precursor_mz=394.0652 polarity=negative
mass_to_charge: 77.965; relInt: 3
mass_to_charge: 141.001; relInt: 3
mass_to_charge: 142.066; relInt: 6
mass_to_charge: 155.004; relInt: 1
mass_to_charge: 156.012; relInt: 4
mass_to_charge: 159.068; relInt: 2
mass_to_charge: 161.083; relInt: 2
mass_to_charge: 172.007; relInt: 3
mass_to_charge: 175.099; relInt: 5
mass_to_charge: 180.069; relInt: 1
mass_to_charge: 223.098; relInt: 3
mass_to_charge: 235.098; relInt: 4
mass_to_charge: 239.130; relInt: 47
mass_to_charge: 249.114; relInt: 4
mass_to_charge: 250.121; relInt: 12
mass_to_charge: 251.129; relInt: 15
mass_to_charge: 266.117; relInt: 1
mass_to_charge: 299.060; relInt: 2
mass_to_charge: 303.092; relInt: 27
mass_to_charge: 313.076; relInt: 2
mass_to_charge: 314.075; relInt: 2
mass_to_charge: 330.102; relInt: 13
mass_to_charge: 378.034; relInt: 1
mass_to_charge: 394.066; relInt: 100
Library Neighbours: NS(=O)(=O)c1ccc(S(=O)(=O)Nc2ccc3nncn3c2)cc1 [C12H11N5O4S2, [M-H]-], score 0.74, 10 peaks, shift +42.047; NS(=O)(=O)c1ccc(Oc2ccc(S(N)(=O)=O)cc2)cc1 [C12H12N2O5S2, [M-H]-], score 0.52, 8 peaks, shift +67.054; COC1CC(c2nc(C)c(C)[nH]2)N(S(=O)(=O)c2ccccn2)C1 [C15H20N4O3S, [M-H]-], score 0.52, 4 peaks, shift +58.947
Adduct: [M-H]-
Neutral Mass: 395.0722
Candidate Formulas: C22H15ClFNO3 (+0.1 ppm), C15H17N5O4S2 (+0.7 ppm), C15H12ClF2N7O2 (+4.0 ppm); 186 CHNOPSFCl formulas within 10 ppm
Formula: C15H17N5O4S2
Fragments: 303.092 C14H15N4O2S-; 175.099 C9H11N4-; 156.012 C6H6NO2S-; 77.965 NO2S-
Smiles: CC(C)c1nnc2ccc(NS(=O)(=O)c3ccc(S(N)(=O)=O)cc3)cn12
Instrument: Bruker timsTOF Pro 2
Collision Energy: stepped 20/40/60 eV
Ccs: 200.8
